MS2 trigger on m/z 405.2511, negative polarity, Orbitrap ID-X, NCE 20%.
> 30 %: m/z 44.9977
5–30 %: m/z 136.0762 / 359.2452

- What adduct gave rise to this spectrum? [M+HCOO]-
- Formulas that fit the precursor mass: C13H32N10S (-0.9 ppm), C20H32N4O2 (+1.0 ppm), C19H37ClN2O2 (-4.0 ppm); 10 CHNOPSFCl formulas within 5 ppm
- Molecular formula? C20H32N4O2
- Resolved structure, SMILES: COCc1cccc(NC(=O)NC2CCN(C3CCN(C)CC3)CC2)c1
